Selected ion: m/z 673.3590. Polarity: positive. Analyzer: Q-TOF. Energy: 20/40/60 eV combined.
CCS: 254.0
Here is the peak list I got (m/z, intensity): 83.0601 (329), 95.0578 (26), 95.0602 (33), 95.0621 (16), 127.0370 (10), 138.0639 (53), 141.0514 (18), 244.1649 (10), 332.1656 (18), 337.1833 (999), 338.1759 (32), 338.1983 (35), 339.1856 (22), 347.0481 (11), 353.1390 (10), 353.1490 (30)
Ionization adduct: [2M+H]+. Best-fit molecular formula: C17H22F2N4O. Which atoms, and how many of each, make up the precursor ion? C34H45F4N8O2+. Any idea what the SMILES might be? Cn1cc(CNC(=O)NC(c2ccc(F)cc2F)C(C)(C)C)cn1.
